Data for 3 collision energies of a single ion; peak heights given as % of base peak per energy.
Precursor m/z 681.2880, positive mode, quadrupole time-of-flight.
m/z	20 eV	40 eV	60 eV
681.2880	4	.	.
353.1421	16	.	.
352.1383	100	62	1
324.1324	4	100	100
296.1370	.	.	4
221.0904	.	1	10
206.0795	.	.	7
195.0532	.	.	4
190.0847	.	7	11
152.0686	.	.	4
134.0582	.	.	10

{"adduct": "[2M+Na]+", "fragments": "352.1383 C16H19N5NaO3+; 190.0847 C9H13NNaO2+; 134.0582 C6H9NNaO+", "formula": "C16H19N5O3", "smiles": "CC(C(=O)N1CCC(C)(C(=O)O)C1)n1nnc(-c2ccccc2)n1"}
